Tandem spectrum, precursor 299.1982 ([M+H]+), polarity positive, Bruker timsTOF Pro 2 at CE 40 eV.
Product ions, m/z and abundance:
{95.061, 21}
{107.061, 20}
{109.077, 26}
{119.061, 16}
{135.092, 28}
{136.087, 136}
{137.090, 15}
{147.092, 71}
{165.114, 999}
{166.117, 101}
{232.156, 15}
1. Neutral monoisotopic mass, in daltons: 298.1906
2. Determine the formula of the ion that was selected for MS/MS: C16H23N6+
3. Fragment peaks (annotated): 165.114 C8H13N4+, 147.092 C9H11N2+, 136.087 C7H10N3+
4. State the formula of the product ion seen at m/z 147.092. C9H11N2+
5. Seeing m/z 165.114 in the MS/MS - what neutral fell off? C8H10N2
6. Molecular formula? C16H22N6
7. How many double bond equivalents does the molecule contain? 9
8. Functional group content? imidazole, pyrimidine
9. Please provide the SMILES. Cc1cc(N(C)C)nc(N2CCc3c(ncn3C3CC3)C2)n1
